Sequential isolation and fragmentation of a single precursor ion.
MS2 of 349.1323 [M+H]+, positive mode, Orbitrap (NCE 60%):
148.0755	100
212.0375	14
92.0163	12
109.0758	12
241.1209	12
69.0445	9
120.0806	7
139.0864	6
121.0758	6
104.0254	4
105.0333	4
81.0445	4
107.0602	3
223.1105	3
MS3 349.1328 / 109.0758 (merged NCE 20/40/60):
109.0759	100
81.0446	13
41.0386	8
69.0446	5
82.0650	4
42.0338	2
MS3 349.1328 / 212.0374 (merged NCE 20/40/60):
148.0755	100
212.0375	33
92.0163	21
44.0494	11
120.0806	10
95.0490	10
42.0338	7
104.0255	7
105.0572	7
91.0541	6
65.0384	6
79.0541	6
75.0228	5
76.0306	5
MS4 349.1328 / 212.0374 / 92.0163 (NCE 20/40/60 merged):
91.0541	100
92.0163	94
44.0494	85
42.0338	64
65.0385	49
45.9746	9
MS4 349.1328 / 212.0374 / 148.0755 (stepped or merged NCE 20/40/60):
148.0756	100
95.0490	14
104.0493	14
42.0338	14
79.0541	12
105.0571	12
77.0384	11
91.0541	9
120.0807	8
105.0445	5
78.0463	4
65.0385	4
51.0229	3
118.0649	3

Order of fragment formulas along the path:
C16H21N4O3S+, minus C10H12N2O3S gives C6H9N2+
C16H21N4O3S+, minus C7H11N3 gives C9H10NO3S+, minus C7H4O2 gives C2H6NOS+
C16H21N4O3S+, minus C7H11N3 gives C9H10NO3S+, minus O2S gives C9H10NO+
{"formula": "C16H20N4O3S", "smiles": "CN(C)S(=O)(=O)c1ccc(C(=O)N2CC(Cn3ccnc3)C2)cc1"}
